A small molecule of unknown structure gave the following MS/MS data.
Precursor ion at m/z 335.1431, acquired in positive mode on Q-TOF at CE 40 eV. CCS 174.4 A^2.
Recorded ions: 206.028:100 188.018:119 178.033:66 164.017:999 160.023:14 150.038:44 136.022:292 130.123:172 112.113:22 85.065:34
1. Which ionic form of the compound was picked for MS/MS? [M+H]+
2. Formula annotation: C17H22N2O3S
3. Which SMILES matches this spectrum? CCN(CC1CCCO1)C(=O)CC1Sc2ccccc2NC1=O
